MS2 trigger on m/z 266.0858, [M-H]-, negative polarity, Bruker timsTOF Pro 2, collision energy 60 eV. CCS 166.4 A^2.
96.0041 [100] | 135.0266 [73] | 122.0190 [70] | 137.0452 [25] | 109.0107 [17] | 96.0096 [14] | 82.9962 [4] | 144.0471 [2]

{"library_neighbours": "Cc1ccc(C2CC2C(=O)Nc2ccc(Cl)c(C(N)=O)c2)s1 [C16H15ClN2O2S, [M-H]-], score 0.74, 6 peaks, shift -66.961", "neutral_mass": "267.0929", "candidate_formulas": "C13H17NO3S (+0.6 ppm), C9H17NO8 (-8.8 ppm), C12H20Cl2FN (-9.8 ppm); 19 CHNOPSFCl formulas within 10 ppm", "formula": "C13H17NO3S", "fragments": "135.0266 C8H7S-, 122.0190 C7H6S-, 109.0107 C6H5S-, 96.0096 C4H2NO2-, 96.0041 C5H4S-, 82.9962 C4H3S-", "smiles": "C1(C(=O)O)CC(=O)N(C(C)C)C1c1ccc(C)s1"}
